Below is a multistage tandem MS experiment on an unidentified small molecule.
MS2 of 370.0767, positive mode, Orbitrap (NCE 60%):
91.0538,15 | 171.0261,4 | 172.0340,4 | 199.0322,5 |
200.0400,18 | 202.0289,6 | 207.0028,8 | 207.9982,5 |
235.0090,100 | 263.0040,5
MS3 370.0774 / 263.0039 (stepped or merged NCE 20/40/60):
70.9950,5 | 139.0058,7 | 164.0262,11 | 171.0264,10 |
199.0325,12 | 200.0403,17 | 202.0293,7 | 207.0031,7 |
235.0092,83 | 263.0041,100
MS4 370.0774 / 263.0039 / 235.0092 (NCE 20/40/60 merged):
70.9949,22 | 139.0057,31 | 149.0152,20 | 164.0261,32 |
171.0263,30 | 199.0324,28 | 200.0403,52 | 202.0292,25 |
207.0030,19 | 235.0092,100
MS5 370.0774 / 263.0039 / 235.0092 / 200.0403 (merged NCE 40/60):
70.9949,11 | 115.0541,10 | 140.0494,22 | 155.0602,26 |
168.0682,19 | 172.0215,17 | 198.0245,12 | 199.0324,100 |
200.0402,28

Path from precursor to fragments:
C19H17ClN3OS+, minus C7H9N gives C12H8ClN2OS+, minus CO gives C11H8ClN2S+, minus Cl gives C11H8N2S+
What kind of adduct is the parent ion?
[M+H]+
Elemental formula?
C19H16ClN3OS
Give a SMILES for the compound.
O=C(CSc1ccc(-c2ccc(Cl)cc2)nn1)NCc1ccccc1
